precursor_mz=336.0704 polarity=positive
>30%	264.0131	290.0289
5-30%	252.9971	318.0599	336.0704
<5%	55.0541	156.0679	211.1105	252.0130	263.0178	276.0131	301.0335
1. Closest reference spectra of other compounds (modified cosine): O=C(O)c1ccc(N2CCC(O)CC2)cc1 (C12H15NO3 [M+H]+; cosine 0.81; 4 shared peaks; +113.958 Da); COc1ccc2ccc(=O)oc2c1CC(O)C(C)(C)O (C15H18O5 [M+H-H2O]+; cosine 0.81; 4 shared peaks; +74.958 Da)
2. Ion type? [M+H]+
3. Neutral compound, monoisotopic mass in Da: 335.0633
4. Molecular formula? C15H18BrN3O
5. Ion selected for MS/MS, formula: C15H19BrN3O+
6. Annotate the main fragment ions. 318.0599 C15H17BrN3+; 290.0289 C13H13BrN3+; 264.0131 C11H11BrN3+
7. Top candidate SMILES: OC1CCN(c2ccc3c(C)c(Br)c(C)nc3n2)CC1
8. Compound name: 1-(6-bromo-5,7-dimethyl-1,8-naphthyridin-2-yl)piperidin-4-ol
9. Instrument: Orbitrap ID-X
10. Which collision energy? 60% (normalized)
